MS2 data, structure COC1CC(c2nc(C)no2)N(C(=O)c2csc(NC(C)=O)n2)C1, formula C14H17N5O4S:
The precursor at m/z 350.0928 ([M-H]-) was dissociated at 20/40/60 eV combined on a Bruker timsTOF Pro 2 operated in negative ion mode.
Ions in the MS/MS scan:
30-100% | 350.092
5-30% | 197.039 192.024 141.012 318.066 266.060 234.034 83.024 137.018 166.008 91.029
0-5% | 184.018 309.066 185.003 276.056 267.058
